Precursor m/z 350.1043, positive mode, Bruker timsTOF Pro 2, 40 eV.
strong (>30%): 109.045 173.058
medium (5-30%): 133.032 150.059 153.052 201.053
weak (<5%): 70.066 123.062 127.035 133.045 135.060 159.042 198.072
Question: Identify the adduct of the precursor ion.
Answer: [M+H]+
Question: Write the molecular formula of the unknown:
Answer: C15H18F3NO3S
Question: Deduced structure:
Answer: C(F)(F)(F)C(CC(=O)NC1(C)CCS(=O)(=O)C1)c1ccccc1
Question: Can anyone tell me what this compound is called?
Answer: 4,4,4-trifluoro-N-(3-methyl-1,1-dioxo-1lambda6-thiolan-3-yl)-3-phenylbutanamide
